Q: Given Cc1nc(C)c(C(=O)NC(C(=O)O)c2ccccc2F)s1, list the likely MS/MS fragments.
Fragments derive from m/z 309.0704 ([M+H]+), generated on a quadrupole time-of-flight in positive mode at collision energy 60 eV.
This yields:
over 30% | 70.9950; 73.0106; 112.0219 [C5H6NS+]; 114.0375 [C5H8NS+]; 124.0558 [C7H7FN+]; 140.0171
5 to 30% | 72.0032; 77.0393; 95.0286 [C6H4F+]; 97.0450 [C6H6F+]; 98.9900; 102.0345; 109.0446 [C7H6F+]; 113.0293 [C5H7NS+]; 122.0400 [C7H5FN+]; 139.0316 [C6H7N2S+]; 150.0362; 157.0436; 200.0528
up to 5% | 72.9912
Ion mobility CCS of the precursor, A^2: 171.2
